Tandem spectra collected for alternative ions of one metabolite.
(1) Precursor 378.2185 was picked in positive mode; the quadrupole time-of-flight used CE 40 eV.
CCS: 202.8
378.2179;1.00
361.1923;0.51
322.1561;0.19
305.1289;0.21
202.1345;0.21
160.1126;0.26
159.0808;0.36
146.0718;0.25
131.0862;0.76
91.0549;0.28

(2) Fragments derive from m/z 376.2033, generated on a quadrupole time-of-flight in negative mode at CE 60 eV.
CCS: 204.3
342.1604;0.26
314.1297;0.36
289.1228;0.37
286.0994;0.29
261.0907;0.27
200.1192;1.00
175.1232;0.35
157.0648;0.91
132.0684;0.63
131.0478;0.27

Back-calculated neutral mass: 377.2112 from 378.2185 as [M+H]+; 377.2106 from 376.2033 as [M-H]-.
Question: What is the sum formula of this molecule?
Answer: C23H27N3O2
Question: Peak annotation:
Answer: from the [M+H]+ precursor, 361.1923 C23H25N2O2+, 160.1126 C11H14N+, 159.0808 C11H11O+, 131.0862 C10H11+, 91.0549 C7H7+
Question: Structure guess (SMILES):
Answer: NC(=O)c1cc(N2CCCCC2)ccc1NC(=O)C1(Cc2ccccc2)CC1
